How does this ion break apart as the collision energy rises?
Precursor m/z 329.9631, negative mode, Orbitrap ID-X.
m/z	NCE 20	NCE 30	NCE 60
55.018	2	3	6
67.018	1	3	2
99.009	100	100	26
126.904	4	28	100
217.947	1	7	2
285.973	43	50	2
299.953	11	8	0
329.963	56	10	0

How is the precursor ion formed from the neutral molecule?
[M-H]-
Q: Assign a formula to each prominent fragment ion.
299.953 C10H7INO2-; 285.973 C10H9INO-; 99.009 C4H3O3-
Which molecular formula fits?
C11H10INO3
SMILES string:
Ic1ccc(N2CC(C(=O)O)CC2=O)cc1
